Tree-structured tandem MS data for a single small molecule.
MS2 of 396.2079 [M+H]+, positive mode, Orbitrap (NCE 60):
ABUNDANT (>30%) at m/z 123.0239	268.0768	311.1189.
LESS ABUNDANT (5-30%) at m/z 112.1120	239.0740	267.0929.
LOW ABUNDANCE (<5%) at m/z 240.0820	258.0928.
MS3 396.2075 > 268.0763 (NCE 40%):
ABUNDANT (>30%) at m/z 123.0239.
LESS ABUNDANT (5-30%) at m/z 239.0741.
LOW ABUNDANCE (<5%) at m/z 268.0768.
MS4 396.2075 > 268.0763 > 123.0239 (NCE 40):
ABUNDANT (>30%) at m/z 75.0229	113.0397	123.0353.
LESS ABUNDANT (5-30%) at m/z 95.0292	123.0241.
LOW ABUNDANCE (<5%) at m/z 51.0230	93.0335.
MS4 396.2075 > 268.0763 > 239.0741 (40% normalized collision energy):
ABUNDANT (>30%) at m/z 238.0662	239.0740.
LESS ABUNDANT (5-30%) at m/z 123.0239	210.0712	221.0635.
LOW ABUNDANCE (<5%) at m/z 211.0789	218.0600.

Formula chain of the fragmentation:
C23H27FN3O2+ -(C7H16N2)-> C16H11FNO2+ -(C9H7NO)-> C7H4FO+
C23H27FN3O2+ -(C7H16N2)-> C16H11FNO2+ -(CHO)-> C15H10FNO+
{"formula": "C23H26FN3O2", "smiles": "O=C(NCCN1CCCCC1)c1ccc2c(c1)N(C(=O)c1ccc(F)cc1)CC2"}
